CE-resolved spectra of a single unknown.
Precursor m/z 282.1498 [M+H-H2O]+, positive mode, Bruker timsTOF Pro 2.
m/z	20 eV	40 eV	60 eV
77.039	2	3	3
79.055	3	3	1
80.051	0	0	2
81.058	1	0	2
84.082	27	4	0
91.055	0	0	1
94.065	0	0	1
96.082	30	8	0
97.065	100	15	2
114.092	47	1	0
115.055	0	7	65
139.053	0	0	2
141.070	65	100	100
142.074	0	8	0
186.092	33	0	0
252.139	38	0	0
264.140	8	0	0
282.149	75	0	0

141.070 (C11H9+) becomes the base peak at high energy, while 97.065 (C6H9O+) holds that role at low energy.
{"fragments": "252.139 C17H18NO+, 186.092 C12H12NO+, 141.070 C11H9+, 114.092 C6H12NO+, 97.065 C6H9O+, 96.082 C6H10N+, 84.082 C5H10N+", "formula": "C18H21NO3", "smiles": "C(NC(=O)Cc1cccc2ccccc12)C1(O)CCOCC1"}
